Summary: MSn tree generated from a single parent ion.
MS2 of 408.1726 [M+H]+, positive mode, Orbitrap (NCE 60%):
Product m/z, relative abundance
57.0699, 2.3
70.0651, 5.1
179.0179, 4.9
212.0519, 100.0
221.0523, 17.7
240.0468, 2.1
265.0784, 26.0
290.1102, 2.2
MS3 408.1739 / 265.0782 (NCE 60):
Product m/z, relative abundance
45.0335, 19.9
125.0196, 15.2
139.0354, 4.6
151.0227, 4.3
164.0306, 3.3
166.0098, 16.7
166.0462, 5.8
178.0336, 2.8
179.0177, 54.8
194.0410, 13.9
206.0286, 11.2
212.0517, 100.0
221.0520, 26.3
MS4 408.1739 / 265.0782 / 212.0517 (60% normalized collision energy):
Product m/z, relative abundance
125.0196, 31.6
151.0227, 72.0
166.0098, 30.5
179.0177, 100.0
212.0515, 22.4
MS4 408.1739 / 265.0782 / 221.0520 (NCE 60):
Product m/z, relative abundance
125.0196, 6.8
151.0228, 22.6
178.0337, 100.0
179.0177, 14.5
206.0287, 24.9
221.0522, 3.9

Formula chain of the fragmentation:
C20H24F2N3O4+, minus C7H13NO2 gives C13H11F2N2O2+, minus C2H4O gives C11H7F2N2O+
Question: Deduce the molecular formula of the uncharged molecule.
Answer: C20H23F2N3O4
Question: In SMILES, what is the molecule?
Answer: N1(C(=O)OC(C)(C)C)CCN(C(=O)c2cc(OC)c3cc(F)cc(F)c3n2)CC1
